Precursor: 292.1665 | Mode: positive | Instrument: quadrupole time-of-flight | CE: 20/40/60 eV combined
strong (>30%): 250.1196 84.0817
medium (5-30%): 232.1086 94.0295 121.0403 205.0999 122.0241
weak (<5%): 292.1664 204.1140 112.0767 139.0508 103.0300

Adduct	[M+H]+
Formula	C15H21N3O3
Smiles	CC(C)Oc1cccc(C(=O)NC2CCCCNC2=O)n1
